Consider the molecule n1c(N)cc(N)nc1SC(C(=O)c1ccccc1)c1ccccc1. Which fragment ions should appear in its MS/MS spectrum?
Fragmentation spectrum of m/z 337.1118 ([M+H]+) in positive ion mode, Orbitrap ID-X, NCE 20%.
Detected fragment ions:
Strong: m/z 337.111 [C18H17N4OS+]
Medium: m/z 167.086 [C13H11+]	195.080 [C14H11O+]	199.098
Weak: m/z 105.033 [C7H5O+]	319.101 [C18H15N4S+]
